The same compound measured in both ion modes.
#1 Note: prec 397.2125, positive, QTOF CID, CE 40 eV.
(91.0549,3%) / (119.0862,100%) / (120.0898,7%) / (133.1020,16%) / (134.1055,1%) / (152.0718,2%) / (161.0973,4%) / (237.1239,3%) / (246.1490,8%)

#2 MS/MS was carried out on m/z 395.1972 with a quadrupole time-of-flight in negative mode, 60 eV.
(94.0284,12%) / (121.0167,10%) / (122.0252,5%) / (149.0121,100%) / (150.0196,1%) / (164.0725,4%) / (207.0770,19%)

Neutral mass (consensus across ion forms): 396.2052 from 397.2125 as [M+H]+, 396.2045 from 395.1972 as [M-H]-
formula: C23H28N2O4
fragments: from the [M+H]+ precursor, 246.1490 C15H20NO2+, 237.1239 C12H17N2O3+, 161.0973 C11H13O+, 133.1020 C10H13+, 119.0862 C9H11+
name: N-{[(2,3-dihydro-1,4-benzodioxin-6-yl)carbamoyl]methyl}-3-(2,4-dimethylphenyl)-N-ethylpropanamide
smiles: CCN(CC(=O)Nc1ccc2c(c1)OCCO2)C(=O)CCc1ccc(C)cc1C
